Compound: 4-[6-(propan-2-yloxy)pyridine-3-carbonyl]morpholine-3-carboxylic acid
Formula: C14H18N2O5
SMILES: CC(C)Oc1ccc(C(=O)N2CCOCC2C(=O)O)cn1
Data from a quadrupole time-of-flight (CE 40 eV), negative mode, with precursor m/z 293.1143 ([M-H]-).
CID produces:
76.019 9 C5H2N-
93.022 11 C5H3NO-
94.030 11 C5H4NO-
136.077 100 C8H10NO-
180.067 18
